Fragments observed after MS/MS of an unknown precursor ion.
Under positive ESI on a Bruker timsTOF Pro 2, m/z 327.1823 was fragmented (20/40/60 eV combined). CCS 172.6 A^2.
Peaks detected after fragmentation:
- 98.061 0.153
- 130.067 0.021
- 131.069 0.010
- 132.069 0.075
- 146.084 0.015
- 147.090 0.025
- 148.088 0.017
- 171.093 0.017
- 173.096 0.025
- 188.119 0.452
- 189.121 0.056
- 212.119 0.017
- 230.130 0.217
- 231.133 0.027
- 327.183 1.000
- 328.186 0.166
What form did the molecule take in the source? [M+H]+
MolecularFormula: C18H22N4O2
Structure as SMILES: Cc1cc(C)n(-c2cccc(NC(=O)CC3CCCC(=O)N3)c2)n1
Which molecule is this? N-[3-(3,5-dimethyl-1H-pyrazol-1-yl)phenyl]-2-(6-oxopiperidin-2-yl)acetamide
